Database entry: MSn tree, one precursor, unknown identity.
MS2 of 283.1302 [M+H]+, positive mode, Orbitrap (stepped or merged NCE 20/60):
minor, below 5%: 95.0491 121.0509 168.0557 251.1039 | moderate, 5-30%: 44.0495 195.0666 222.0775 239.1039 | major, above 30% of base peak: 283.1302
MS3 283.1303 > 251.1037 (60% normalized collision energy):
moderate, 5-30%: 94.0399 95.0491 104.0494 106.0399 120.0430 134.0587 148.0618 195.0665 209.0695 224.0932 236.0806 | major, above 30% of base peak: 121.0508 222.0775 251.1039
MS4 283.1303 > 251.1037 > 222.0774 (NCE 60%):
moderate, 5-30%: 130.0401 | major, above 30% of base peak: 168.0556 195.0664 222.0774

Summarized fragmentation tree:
C14H15N6O+ -(CH4O)-> C13H11N6+ -(CH3N)-> C12H8N5+
- Elemental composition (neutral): C14H14N6O
- Inferred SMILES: OCCNc1nc(Nc2ccccc2)nc2nccnc12
